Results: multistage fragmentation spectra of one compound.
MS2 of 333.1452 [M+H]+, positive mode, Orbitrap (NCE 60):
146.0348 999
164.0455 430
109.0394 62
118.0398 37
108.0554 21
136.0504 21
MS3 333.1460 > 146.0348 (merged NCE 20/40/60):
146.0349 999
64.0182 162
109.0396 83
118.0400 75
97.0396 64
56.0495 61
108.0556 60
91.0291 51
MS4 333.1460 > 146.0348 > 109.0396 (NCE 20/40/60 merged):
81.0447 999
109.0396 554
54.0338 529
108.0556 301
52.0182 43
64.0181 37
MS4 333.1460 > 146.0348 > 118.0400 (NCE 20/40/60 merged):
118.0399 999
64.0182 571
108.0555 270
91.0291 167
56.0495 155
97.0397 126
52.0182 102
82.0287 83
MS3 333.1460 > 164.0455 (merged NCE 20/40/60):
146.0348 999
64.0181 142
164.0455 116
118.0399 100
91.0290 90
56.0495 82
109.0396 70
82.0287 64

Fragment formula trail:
C18H17N6O+ -(C11H13N3)-> C7H4N3O+ -(CO)-> C6H4N3+
formula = C18H16N6O
smiles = Cc1cc(C)n(-c2cccc(NC(=O)c3cnn4cccnc34)c2)n1
